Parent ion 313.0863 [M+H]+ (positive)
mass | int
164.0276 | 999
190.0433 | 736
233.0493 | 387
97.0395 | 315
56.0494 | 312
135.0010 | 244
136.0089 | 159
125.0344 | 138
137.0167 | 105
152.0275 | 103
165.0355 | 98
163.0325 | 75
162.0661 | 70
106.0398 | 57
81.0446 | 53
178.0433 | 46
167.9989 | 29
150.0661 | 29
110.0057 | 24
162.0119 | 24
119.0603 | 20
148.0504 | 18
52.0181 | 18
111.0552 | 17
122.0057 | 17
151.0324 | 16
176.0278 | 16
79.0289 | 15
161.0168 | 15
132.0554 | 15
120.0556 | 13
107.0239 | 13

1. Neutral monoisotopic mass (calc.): 312.0793
2. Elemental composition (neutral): C14H12N6OS
3. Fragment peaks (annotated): 233.0493 C10H9N4OS+; 190.0433 C9H8N3S+; 164.0276 C7H6N3S+
4. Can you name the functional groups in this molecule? amide, thiophene, pyrimidine
5. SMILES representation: O=C(NC1CN(c2ncnc3ccsc23)C1)c1cnccn1
6. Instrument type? Orbitrap ID-X
7. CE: 60% (normalized)
